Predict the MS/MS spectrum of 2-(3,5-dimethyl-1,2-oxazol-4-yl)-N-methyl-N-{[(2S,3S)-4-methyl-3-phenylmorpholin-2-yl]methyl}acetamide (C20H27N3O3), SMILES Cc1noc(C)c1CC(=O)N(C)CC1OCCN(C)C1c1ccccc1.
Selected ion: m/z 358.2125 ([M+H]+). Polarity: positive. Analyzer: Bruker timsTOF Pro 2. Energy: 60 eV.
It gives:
82.066:0.23,
91.055:0.66,
99.069:0.34,
110.061:1.00,
115.055:0.28,
117.071:0.25,
144.082:0.40,
146.098:0.19
